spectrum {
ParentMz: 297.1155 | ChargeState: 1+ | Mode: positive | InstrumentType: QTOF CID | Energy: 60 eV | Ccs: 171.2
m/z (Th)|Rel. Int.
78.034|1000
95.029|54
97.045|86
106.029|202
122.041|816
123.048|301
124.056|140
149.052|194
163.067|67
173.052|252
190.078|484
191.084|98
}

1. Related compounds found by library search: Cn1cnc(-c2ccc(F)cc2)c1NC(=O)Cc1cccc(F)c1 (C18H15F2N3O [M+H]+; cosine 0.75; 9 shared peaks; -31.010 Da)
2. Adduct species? [M+H]+
3. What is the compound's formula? C16H13FN4O
4. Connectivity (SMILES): Cn1cnc(-c2ccc(F)cc2)c1NC(=O)c1cccnc1
